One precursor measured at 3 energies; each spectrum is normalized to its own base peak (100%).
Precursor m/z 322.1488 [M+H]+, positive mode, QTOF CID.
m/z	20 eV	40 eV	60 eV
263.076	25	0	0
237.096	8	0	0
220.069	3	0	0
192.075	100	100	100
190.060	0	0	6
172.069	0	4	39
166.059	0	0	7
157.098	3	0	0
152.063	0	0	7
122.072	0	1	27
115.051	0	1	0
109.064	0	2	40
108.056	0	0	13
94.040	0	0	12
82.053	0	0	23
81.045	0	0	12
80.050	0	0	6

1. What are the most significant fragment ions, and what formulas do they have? 263.076 C9H10F3N4O2+, 192.075 C7H9F3N3+, 108.056 C5H6N3+, 94.040 C4H4N3+, 82.053 C4H6N2+, 81.045 C4H5N2+
2. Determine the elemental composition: C12H18F3N5O2
3. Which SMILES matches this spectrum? CC(C)NC(=O)NC(=O)C(C)Nc1ccn(CC(F)(F)F)n1
